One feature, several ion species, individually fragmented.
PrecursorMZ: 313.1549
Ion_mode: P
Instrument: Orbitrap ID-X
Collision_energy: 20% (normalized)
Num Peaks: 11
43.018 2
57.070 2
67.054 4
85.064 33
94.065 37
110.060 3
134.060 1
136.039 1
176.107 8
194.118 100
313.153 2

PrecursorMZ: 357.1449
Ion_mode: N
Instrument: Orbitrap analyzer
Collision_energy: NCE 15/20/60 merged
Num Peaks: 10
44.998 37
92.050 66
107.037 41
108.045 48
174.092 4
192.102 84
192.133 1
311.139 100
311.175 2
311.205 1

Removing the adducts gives 312.1476 from 313.1549 as [M+H]+, 312.1467 from 357.1449 as [M+HCOO]-.
Question: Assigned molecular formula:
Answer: C18H20N2O3
Question: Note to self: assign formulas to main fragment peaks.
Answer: from the [M+HCOO]- precursor, 311.139 C18H19N2O3-; 192.102 C11H14NO2-; 108.045 C6H6NO-; 107.037 C6H5NO-; 92.050 C6H6N-
Question: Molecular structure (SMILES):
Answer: O=C(Nc1ccccc1)Nc1ccccc1OCC1CCCO1
Question: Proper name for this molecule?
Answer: N-phenyl-N'-[2-(tetrahydro-2-furanylmethoxy)phenyl]urea
